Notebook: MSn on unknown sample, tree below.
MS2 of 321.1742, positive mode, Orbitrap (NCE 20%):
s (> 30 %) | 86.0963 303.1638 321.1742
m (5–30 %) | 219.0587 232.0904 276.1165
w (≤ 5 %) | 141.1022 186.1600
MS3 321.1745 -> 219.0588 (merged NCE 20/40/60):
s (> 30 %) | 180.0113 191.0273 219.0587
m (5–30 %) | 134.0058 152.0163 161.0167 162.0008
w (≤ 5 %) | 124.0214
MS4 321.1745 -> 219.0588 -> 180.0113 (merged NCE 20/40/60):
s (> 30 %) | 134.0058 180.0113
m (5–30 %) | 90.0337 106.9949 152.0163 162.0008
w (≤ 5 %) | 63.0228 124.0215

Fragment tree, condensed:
C16H25N4OS+ -(C5H14N2)-> C11H11N2OS+
Question: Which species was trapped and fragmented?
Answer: [M+H]+
Question: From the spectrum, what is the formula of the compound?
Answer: C16H24N4OS
Question: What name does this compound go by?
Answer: N-(3-{[3-(dimethylamino)propyl]amino}propyl)-1,3-benzothiazole-2-carboxamide
Question: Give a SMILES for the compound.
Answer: CN(C)CCCNCCCNC(=O)c1nc2ccccc2s1
